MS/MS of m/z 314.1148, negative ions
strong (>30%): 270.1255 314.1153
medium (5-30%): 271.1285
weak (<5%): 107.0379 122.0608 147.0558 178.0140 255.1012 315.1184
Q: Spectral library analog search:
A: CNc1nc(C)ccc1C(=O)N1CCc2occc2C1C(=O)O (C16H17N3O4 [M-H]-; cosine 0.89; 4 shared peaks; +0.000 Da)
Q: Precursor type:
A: [M-H]-
Q: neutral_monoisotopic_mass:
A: 315.1219
Q: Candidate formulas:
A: C16H17N3O4 (+0.5 ppm), C14H14FN7O (-7.3 ppm), C12H23ClFNO5 (-8.9 ppm); 44 CHNOPSFCl formulas within 10 ppm
Q: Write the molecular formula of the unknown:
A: C16H17N3O4
Q: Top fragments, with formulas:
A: 270.1255 C15H16N3O2-; 122.0608 C7H8NO-
Q: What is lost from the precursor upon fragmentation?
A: CO2 (carbon dioxide) to 270.1255
Q: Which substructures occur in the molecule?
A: carboxylic acid; amide; methoxy; benzene ring; pyrazole
Q: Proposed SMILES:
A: C1(c2cnn(C)c2)CC1C(=O)Nc1ccc(C(=O)O)c(OC)c1
Q: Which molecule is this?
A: 2-methoxy-4-[2-(1-methyl-1H-pyrazol-4-yl)cyclopropaneamido]benzoic acid
Q: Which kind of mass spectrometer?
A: Bruker timsTOF Pro 2
Q: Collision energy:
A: 20 eV
Q: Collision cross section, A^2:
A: 171.1
